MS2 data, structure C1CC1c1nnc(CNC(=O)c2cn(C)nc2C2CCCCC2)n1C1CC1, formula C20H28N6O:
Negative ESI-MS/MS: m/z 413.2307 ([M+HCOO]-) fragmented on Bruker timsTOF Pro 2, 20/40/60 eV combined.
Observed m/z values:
> 367.2246 [100]
> 327.1936 [41]
> 206.1296 [8]
> 246.1614 [4]
> 81.0456 [4]
Ion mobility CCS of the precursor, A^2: 208.7
